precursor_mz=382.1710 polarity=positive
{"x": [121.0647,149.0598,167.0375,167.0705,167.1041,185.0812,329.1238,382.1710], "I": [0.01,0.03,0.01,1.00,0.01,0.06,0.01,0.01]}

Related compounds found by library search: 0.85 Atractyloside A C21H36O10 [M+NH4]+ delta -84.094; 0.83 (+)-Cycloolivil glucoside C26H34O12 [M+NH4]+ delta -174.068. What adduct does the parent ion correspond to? [M+NH4]+. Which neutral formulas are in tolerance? C15H24O10 (+0.6 ppm), C11H21ClN8O4 (-0.7 ppm), C9H25FN6O4S2 (+2.5 ppm), C10H25ClN4O8 (+3.0 ppm), C16H26ClFN2O2S (-4.3 ppm); 47 CHNOPSFCl formulas within 5 ppm. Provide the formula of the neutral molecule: C15H24O10. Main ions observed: 185.0812 C9H13O4+; 167.0705 C9H11O3+; 149.0598 C9H9O2+. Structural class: Lipids and lipid-like molecules > Prenol lipids > Terpene glycosides. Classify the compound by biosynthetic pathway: Terpenoids > Monoterpenoids. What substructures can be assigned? alcohol, glycoside. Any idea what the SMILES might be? CC1(O)CC(O)C2(O)C=COC(OC3OC(CO)C(O)C(O)C3O)C12. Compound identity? Harpagide. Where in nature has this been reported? Scrophularia ningpoensis, Harpagophytum procumbens and others. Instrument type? Orbitrap ID-X. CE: 15% (normalized).
